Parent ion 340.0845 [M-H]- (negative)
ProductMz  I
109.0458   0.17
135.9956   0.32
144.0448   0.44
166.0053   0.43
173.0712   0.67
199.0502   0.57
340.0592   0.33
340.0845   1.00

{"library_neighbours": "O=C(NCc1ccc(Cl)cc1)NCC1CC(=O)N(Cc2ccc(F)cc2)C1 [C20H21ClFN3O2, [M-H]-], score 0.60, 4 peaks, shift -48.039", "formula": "C18H16ClN3O2", "fragments": "173.0712 C10H9N2O-; 144.0448 C9H6NO-", "smiles": "O=C(NCc1ccc(Cl)cc1)NCc1ccc(-c2ccoc2)nc1", "instrument": "Orbitrap ID-X, MSn scans merged into one pseudo-MS2", "collision_energy": "NCE 20/30/40/60 merged"}
